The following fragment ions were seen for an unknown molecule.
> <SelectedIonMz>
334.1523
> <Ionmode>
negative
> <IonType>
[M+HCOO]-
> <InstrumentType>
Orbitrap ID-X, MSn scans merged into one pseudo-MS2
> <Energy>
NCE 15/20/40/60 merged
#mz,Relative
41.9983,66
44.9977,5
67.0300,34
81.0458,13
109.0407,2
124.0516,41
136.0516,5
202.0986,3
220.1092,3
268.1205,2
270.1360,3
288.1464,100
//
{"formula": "C14H19N5O2", "smiles": "Cc1cc(=O)[nH]c(NC2CC(Cn3cccn3)CC2O)n1"}
